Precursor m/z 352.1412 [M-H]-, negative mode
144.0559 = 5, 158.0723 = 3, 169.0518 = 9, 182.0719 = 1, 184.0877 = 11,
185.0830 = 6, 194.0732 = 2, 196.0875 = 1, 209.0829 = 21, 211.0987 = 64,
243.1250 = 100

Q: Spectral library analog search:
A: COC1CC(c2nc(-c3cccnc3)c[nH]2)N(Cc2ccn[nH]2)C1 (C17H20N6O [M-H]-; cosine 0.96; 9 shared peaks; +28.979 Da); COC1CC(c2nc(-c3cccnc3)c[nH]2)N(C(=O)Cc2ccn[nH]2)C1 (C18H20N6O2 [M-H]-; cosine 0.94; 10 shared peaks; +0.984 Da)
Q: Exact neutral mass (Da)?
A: 353.1488
Q: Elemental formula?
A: C18H19N5O3
Q: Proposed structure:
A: c1(CC(=O)N2CC(OC)CC2c2nc(-c3cccnc3)c[nH]2)ccon1
Q: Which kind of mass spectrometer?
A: Bruker timsTOF Pro 2
Q: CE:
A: 40 eV
Q: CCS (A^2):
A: 194.6
